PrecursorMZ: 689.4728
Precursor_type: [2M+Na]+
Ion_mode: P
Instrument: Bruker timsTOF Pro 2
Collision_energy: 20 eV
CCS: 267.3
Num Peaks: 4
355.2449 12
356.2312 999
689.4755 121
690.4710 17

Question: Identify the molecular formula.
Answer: C19H31N3O2
Question: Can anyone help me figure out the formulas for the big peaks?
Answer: 356.2312 C19H31N3NaO2+
Question: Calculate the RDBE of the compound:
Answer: 6
